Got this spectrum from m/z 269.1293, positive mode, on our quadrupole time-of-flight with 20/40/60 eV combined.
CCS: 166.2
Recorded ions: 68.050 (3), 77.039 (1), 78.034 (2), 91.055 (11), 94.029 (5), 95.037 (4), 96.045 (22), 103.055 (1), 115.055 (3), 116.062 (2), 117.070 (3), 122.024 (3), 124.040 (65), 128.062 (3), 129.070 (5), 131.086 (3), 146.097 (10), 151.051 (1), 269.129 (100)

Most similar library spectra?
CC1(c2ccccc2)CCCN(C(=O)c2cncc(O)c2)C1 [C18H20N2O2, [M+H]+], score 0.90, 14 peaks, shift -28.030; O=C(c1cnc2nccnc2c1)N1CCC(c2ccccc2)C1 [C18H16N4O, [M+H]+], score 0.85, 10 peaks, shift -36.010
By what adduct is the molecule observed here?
[M+H]+
Composition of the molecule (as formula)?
C16H16N2O2
Main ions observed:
146.097 C10H12N+, 129.070 C10H9+, 124.040 C6H6NO2+, 96.045 C5H6NO+, 95.037 C5H5NO+, 94.029 C5H4NO+, 91.055 C7H7+, 68.050 C4H6N+
Any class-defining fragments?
91.055 = benzyl/tropylium
Functional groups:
amide, benzene ring, pyridine, pyrrolidine
Annotated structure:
O=C(c1cncc(O)c1)N1CCC(c2ccccc2)C1
